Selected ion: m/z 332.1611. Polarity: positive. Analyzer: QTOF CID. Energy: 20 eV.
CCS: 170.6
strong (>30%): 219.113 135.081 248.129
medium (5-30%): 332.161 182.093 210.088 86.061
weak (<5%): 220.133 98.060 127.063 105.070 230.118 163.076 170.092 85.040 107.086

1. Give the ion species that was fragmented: [M+H]+
2. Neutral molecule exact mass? 331.1532
3. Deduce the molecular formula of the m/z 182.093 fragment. C8H12N3O2+
4. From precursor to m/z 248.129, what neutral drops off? C3H4N2O
5. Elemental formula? C17H21N3O4
6. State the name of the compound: 2-(4-ethylphenoxy)-1-[3-(5-methyl-1,3,4-oxadiazol-2-yl)morpholin-4-yl]ethan-1-one
7. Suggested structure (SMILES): Cc1nnc(C2COCCN2C(=O)COc2ccc(CC)cc2)o1
